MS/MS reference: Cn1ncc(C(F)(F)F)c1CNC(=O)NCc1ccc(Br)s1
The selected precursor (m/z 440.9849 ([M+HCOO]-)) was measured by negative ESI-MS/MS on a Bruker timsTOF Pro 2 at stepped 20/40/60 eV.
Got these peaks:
productMz = 394.980; intensity = 100; label = C12H11BrF3N4OS- | productMz = 315.055; intensity = 57; label = C12H10F3N4OS- | productMz = 149.034; intensity = 3; label = C5H4F3N2- | productMz = 122.022; intensity = 5 | productMz = 110.007; intensity = 13; label = C5H4NS- | productMz = 78.919; intensity = 49; label = Br-
